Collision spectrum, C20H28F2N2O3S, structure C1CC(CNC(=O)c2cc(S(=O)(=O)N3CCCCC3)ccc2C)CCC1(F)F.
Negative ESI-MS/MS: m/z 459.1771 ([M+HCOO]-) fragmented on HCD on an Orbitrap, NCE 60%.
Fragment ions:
Dominant [>30%]: 148.043. Intermediate [5-30%]: 44.998 / 63.962 / 64.970 / 238.090.
